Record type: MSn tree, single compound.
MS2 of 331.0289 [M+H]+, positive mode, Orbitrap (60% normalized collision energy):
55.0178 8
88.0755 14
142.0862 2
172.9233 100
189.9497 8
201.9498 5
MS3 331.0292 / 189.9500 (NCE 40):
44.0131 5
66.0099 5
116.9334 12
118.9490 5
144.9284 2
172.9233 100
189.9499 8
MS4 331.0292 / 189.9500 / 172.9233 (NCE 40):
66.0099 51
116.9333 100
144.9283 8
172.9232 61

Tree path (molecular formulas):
C12H16BrN2O4+, minus C7H11NO2 gives C5H5BrNO2+, minus H3N gives C5H2BrO2+
{"formula": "C12H15BrN2O4", "smiles": "O=C(NCCC(=O)N1CCOCC1)c1ccc(Br)o1", "name": "5-bromo-N-[3-(morpholin-4-yl)-3-oxopropyl]furan-2-carboxamide"}
